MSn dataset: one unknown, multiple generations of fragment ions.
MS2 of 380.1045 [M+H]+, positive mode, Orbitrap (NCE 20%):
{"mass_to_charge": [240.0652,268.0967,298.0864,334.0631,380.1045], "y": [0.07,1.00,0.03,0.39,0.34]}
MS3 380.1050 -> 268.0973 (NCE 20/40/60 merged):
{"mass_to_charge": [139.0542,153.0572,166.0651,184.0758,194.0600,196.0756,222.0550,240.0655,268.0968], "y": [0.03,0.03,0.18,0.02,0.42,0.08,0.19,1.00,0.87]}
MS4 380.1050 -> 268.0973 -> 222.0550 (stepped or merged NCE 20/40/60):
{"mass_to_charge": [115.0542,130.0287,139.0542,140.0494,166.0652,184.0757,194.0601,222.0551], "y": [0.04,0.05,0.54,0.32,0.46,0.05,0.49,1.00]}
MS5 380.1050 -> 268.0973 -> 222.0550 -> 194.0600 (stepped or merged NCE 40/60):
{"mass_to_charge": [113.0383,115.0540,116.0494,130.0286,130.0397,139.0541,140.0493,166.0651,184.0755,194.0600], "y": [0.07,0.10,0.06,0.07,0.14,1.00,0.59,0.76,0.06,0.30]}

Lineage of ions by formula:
C22H19ClNO3+ -(C6H5Cl)-> C16H14NO3+ -(C2H6O)-> C14H8NO2+ -(CO)-> C13H8NO+
1. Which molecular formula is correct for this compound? C22H18ClNO3
2. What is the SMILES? CCOC(=O)C1=C(C)NC2=C(C(=O)c3ccccc32)C1c1cccc(Cl)c1
